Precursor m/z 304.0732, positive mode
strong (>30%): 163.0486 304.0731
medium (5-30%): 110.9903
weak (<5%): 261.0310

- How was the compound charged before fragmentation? [M+H]+
- Deduce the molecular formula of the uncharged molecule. C12H12F3N3OS
- Annotate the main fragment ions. 163.0486 C6H6F3N2+; 110.9903 C5H3OS+
- Suggested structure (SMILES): n1(CC(F)(F)F)ccnc1CN(C)C(=O)c1cccs1
- Instrument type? Bruker timsTOF Pro 2
- CE: 20 eV
- Collision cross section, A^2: 160.4
